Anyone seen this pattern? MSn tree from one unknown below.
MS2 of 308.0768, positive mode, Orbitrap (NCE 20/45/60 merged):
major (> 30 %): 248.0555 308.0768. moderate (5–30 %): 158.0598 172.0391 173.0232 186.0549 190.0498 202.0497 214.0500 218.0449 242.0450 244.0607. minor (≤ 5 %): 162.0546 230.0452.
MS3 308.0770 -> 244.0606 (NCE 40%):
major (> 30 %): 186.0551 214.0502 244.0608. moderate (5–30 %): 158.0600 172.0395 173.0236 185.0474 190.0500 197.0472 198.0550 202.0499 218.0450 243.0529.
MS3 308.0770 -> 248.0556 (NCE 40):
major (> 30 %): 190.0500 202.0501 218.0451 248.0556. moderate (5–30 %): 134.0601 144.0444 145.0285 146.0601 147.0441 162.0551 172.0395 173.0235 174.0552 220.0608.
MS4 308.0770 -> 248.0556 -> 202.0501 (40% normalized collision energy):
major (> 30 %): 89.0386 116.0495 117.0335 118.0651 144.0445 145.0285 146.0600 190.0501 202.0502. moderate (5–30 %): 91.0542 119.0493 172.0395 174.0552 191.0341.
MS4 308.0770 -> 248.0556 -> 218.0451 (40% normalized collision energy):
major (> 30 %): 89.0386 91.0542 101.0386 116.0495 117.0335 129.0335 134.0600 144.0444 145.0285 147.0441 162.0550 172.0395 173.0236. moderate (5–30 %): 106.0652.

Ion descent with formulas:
C14H14NO7+ -(CH4O3)-> C13H10NO4+
C14H14NO7+ -(C2H4O2)-> C12H10NO5+ -(CH2O2)-> C11H8NO3+
C14H14NO7+ -(C2H4O2)-> C12H10NO5+ -(CH2O)-> C11H8NO4+
Precursor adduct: [M+H]+
Write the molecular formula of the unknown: C14H13NO7
Translate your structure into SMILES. O=C1NC2C(=CC(O)C(O)C2O)c2cc3c(c(O)c21)OCO3
Structure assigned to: Narciclasine
